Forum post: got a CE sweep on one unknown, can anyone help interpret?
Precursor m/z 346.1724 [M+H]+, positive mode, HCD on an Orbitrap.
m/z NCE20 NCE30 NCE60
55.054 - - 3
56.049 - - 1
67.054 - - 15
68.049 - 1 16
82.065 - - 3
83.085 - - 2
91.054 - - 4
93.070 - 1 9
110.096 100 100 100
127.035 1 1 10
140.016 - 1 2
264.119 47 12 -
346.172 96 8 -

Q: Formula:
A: C19H21F2N3O
Q: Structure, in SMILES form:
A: Cc1cnn(C2CC3CCC(C2)N3C(=O)Cc2ccc(F)cc2F)c1
